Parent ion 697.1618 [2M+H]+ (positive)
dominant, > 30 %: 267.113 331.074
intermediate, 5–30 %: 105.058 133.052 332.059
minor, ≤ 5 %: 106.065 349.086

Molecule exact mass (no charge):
348.0780
Neutral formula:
C16H16N2O5S
Give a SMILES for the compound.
Cc1cc(C(N)=O)ccc1NS(=O)(=O)c1ccc(C(=O)O)c(C)c1
Instrument:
Bruker timsTOF Pro 2
Collision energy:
60 eV
CCS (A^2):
245.8
